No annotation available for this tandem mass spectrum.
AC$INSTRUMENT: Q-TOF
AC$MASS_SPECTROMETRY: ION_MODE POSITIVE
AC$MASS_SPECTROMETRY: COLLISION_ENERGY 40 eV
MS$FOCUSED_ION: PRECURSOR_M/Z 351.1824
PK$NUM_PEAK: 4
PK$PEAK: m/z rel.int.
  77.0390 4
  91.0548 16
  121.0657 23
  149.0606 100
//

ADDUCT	[M+H]+
NEUTRAL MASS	350.1743
PRECURSOR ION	C20H23N4O2+
FRAGMENTS	149.0606 C9H9O2+, 121.0657 C8H9O+, 91.0548 C7H7+, 77.0390 C6H5+
DIAGNOSTIC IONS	77.0390 = phenyl
FORMULA	C20H22N4O2
RDBE	12
GROUPS	amide, methoxy, benzene ring, pyridine, piperidine
NAME	1-(3-methoxy-4-methylbenzoyl)-4-{[1,2,4]triazolo[4,3-a]pyridin-3-yl}piperidine
SMILES	COc1cc(C(=O)N2CCC(c3nnc4ccccn34)CC2)ccc1C
